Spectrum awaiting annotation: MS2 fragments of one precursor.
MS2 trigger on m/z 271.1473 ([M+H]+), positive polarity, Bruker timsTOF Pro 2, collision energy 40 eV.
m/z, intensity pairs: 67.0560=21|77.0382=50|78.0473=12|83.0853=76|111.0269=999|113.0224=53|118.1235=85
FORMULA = C13H22N2O2S
SMILES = C(CO)(CC(C)C)NC(=O)NCc1sccc1C
